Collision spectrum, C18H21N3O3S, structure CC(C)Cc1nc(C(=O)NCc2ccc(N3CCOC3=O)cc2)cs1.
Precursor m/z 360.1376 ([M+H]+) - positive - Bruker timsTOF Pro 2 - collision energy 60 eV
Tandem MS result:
m/z,Relative,Annotation
77.038,0.03,C6H5+
89.039,0.12,C7H5+
90.047,0.44,C7H6+
91.054,0.06,C7H7+
103.055,0.05,C8H7+
104.052,0.04,
105.070,0.10,
116.051,0.03,C8H6N+
117.058,0.13,C8H7N+
131.074,0.04,C9H9N+
132.082,1.00,C9H10N+
176.070,0.03,C10H10NO2+
CCS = 204.6
